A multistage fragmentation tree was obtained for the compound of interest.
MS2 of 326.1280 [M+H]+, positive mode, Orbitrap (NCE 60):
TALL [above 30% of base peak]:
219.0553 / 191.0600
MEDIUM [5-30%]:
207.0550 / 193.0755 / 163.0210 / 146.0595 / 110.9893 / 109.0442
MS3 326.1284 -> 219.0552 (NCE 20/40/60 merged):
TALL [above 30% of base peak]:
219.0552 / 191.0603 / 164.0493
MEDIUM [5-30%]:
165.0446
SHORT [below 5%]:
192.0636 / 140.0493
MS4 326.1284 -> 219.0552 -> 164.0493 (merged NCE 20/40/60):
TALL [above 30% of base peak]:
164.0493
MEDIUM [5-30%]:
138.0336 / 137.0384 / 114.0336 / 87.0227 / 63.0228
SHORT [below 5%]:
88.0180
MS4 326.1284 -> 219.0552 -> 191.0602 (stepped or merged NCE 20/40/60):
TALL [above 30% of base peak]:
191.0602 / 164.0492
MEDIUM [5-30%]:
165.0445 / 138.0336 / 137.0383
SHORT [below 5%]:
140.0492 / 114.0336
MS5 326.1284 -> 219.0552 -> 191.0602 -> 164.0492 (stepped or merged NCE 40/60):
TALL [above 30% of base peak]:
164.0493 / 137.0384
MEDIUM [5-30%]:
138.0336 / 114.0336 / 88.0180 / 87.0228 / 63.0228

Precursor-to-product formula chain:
C21H16N3O+ -(C7H9N)-> C14H7N2O+ -(C2HNO)-> C12H6N+
C21H16N3O+ -(C7H9N)-> C14H7N2O+ -(CO)-> C13H7N2+ -(CHN)-> C12H6N+
FORMULA	C21H15N3O
SMILES	Cc1ccccc1NC(=O)c1cc(C#N)c2c3ccccc3ccn12
